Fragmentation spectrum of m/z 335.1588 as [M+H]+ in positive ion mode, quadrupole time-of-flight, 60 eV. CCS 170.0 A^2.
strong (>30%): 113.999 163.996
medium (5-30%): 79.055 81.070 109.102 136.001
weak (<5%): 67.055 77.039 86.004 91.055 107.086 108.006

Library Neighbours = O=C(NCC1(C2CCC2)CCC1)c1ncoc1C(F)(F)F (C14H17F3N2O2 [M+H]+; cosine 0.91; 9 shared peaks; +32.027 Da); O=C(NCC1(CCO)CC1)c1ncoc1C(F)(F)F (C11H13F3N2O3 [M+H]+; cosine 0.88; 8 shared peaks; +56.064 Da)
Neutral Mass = 334.1504
Candidate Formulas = C8H21F3N8OS (+1.2 ppm), C14H26ClF3O3 (-2.2 ppm), C15H21F3N2O3 (+3.3 ppm), C20H24ClFO (+4.6 ppm), C10H19F5N6O (-7.6 ppm); 50 CHNOPSFCl formulas within 10 ppm
Formula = C15H21F3N2O3
Groups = amide, trifluoromethyl
Smiles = CCOC1CC(NC(=O)c2ncoc2C(F)(F)F)C1(CC)CC
